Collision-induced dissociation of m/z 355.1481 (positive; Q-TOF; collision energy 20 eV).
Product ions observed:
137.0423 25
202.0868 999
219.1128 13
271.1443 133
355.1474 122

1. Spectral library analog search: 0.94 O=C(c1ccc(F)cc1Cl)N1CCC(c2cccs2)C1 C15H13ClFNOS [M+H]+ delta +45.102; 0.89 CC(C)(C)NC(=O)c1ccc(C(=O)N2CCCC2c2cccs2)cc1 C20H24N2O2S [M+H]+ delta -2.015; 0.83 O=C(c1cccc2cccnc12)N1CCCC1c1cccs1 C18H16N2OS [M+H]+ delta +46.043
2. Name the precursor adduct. [M+H]+
3. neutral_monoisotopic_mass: 354.1402
4. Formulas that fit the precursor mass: C28H18 (-0.1 ppm), C20H22N2O2S (+1.8 ppm), C14H22ClF3N4O (-7.3 ppm); 80 CHNOPSFCl formulas within 10 ppm
5. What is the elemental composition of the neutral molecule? C20H22N2O2S
6. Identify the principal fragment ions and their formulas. 271.1443 C16H19N2O2+; 202.0868 C12H12NO2+
7. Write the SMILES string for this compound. C1CCC(c2cccs2)N1C(=O)c1ccc(CN2CCCC2=O)cc1
8. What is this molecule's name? 1-({4-[2-(thiophen-2-yl)pyrrolidine-1-carbonyl]phenyl}methyl)pyrrolidin-2-one
